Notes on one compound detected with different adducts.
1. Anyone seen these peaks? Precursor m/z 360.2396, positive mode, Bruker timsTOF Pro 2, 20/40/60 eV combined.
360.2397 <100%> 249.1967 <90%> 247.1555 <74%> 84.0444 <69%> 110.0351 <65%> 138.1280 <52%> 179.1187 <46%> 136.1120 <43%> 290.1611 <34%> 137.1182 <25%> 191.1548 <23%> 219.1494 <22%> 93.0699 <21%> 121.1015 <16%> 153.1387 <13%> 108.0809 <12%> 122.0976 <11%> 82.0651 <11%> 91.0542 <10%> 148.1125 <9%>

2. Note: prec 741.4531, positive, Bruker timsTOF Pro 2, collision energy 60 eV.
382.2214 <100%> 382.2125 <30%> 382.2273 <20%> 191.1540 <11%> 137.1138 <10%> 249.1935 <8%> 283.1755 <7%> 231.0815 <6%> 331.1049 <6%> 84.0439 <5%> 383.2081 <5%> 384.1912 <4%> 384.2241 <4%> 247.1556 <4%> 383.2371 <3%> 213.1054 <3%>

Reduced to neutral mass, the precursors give 359.2323 from 360.2396 as [M+H]+; 359.2319 from 741.4531 as [2M+Na]+.
{"formula": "C19H29N5O2", "fragments": "from the [M+H]+ precursor, 249.1967 C15H25N2O+; 247.1555 C13H19N4O+; 138.1280 C9H16N+; 110.0351 C4H4N3O+; 84.0444 C4H6NO+", "smiles": "Cc1n[nH]nc1C(=O)N1CCCC2C(NC(=O)CC3(C)CC3)C(C)(C)C21"}
